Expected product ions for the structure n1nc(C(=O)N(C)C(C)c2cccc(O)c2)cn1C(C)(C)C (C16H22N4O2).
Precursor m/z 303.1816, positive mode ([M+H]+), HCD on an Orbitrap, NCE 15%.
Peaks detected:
strong (>30%): 127.0614 183.1241
medium (5-30%): 99.0553 121.0648
weak (<5%): 82.0288
